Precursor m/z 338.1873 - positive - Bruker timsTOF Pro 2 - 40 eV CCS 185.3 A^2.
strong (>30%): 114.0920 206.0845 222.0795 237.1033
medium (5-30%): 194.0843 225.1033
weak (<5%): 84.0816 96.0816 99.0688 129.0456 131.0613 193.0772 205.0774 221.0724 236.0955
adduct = [M+H]+
candidate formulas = C20H23N3O2 (+3.0 ppm), C12H24F5N3O2 (+3.4 ppm), C15H23F4N3O (+6.8 ppm), C17H27N3O2S (-7.0 ppm), C10H27N9S2 (-9.1 ppm); 29 CHNOPSFCl formulas within 10 ppm
formula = C20H23N3O2
fragments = 237.1033 C15H13N2O+; 206.0845 C14H10N2+; 114.0920 C6H12NO+
smiles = COc1ccc(-n2c(CN3CCOC(C)C3)nc3ccccc32)cc1
